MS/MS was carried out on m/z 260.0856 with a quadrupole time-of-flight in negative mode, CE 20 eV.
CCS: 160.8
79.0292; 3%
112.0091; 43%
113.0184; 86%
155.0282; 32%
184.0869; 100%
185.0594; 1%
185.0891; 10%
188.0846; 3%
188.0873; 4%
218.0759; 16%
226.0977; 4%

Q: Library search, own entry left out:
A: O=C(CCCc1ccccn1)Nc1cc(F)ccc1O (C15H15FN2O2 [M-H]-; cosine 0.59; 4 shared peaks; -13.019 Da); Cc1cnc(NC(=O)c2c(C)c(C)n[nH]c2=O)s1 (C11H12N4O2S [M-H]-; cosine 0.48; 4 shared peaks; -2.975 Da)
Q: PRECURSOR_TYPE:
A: [M-H]-
Q: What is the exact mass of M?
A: 261.0936
Q: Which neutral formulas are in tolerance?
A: C7H18Cl2FN5 (+2.1 ppm), C13H15N3OS (-2.7 ppm), C5H14ClF2N7O (+4.7 ppm), C11H20NO2PS (-9.0 ppm); 22 CHNOPSFCl formulas within 10 ppm
Q: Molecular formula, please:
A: C13H15N3OS
Q: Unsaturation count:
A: 8
Q: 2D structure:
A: CC(=O)Nc1ccccc1CNc1ncc(C)s1
